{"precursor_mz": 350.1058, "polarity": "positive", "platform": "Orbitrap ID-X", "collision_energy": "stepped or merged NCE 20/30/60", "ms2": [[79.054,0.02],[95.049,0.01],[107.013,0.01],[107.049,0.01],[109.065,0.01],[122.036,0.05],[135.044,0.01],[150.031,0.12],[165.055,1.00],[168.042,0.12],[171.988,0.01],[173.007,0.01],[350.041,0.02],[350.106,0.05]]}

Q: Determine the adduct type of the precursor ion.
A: [M+H]+
Q: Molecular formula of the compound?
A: C17H19NO5S
Q: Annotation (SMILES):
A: CCOC(=O)c1sc(NC(=O)c2c(OC)cccc2OC)cc1C
